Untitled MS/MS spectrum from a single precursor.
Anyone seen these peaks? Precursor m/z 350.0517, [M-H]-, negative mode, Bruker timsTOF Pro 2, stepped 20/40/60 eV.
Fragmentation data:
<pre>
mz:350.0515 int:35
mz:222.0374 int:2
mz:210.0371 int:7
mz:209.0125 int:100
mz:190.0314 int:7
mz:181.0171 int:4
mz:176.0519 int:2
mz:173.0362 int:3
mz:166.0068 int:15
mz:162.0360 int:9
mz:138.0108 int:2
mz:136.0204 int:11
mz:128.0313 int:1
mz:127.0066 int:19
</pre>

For [M-H]- the neutral molecule weighs 350.0517 + 1.0073 = 351.0590.
Even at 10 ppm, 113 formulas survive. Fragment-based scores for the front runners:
C11H9F4N5O4 -0.3 ppm, 100%
C10H10N9O4P -1.0 ppm, 100%
C16H12ClF2N3O2 +1.0 ppm, 100%
Fragments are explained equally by C16H12ClF2N3O2 and C11H9F4N5O4; identified formula C16H12ClF2N3O2 (+1.0 ppm, RDBE 11).
Fragment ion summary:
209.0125 C9H6ClN2O2-, loss of C7H5F2N
166.0068 C8H5ClNO-, loss of C8H6F2N2O
162.0360 C9H5FNO-, loss of C7H6ClFN2O
136.0204 C7H3FNO-, loss of C9H8ClFN2O
127.0066 C5H4ClN2-, loss of C11H7F2NO2
Fragment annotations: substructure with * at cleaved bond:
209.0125 *C(=O)CC(*)C(=O)Nc1ccc(Cl)cn1
127.0066 *Nc1ccc(Cl)cn1
Best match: N-(5-chloropyridin-2-yl)-1-(2,4-difluorophenyl)-5-oxopyrrolidine-3-carboxamide (C16H12ClF2N3O2), SMILES O=C(Nc1ccc(Cl)cn1)C1CC(=O)N(c2ccc(F)cc2F)C1
FYI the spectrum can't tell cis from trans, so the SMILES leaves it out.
